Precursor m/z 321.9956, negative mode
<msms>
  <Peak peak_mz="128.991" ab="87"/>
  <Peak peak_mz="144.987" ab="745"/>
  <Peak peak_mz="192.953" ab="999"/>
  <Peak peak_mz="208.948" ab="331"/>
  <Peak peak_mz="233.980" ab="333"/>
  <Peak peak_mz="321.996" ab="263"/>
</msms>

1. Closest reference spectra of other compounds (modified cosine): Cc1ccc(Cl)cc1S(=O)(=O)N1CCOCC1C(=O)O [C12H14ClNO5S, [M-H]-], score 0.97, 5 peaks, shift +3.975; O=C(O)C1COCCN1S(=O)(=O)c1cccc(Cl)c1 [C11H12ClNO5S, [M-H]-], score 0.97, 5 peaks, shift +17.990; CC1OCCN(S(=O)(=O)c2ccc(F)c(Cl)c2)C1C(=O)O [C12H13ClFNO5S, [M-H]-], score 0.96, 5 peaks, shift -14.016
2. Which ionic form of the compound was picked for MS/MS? [M-H]-
3. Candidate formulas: C11H11ClFNO5S (-0.5 ppm), C14H10ClNO4S (+3.0 ppm), C12H3F6NO3 (+3.6 ppm), C12H7ClFN5OS (-4.7 ppm), C8H2F5N7S (+5.0 ppm); 82 CHNOPSFCl formulas within 10 ppm
4. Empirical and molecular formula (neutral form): C11H11ClFNO5S
5. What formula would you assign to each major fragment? 233.980 C8H6ClFNO2S-; 192.953 C6H3ClFO2S-; 128.991 C6H3ClF-
6. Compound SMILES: O=C(O)C1COCCN1S(=O)(=O)c1ccc(F)c(Cl)c1
7. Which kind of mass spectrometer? Bruker timsTOF Pro 2
8. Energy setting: 20 eV
9. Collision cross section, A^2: 163.6
